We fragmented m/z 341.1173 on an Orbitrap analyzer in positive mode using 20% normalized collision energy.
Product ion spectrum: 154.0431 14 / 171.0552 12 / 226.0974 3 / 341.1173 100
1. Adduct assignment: [M+H]+
2. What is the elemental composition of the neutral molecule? C16H16N6OS
3. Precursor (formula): C16H17N6OS+
4. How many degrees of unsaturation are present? 12
5. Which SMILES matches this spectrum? Cc1nnc(N2CC(NC(=O)c3cccc(-n4cccn4)c3)C2)s1
